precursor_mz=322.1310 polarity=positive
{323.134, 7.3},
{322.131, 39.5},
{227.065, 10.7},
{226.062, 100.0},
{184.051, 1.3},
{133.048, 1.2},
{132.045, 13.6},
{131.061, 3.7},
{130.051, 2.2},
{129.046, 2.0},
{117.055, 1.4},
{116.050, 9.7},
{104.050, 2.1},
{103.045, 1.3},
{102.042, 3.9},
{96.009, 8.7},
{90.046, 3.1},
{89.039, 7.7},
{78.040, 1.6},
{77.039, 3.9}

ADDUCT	[M+H]+
NEUTRAL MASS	321.1226
CANDIDATE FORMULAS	C14H24FNO2S2 (+1.5 ppm), C17H15N5O2 (+3.6 ppm), C12H13F2N9 (-7.7 ppm); 45 CHNOPSFCl formulas within 10 ppm
FORMULA	C17H15N5O2
GROUPS	benzene ring; pyrazole
SMILES	Cc1cc(C)n(Cc2cccc(-c3noc(-c4ccon4)n3)c2)n1
INSTRUMENT	Bruker timsTOF Pro 2
COLLISION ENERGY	20/40/60 eV combined
CCS	180.5
